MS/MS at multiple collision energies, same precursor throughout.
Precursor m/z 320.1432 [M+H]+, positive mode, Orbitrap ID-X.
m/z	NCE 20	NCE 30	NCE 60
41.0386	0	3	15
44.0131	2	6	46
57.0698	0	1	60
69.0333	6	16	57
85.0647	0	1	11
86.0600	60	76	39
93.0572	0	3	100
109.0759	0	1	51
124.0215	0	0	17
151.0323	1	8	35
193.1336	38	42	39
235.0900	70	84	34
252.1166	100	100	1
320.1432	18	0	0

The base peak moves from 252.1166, C12H18N3OS+, at the lowest energy to 93.0572, C6H7N+, at the highest.
1. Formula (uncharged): C16H21N3O2S
2. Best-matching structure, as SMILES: CC(C)CC(=O)Nc1ccc(NC(=S)NC(=O)C2CC2)cc1
